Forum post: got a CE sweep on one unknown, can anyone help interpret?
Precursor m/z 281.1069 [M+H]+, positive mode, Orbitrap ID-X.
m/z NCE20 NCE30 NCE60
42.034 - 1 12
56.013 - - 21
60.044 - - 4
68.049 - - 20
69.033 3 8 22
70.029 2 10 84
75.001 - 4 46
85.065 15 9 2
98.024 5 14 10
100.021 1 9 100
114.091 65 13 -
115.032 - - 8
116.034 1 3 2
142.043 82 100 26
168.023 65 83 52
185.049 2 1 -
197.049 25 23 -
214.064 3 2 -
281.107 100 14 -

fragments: 197.049 C7H9N4OS+; 168.023 C6H6N3OS+; 142.043 C5H8N3S+; 114.091 C6H12NO+; 85.065 C5H9O+; 70.029 C3H4NO+; 69.033 C4H5O+; 68.049 C4H6N+
formula: C12H16N4O2S
smiles: O=C(Nc1nc(C2CC2)ns1)N1CCC2(O)CC2C1
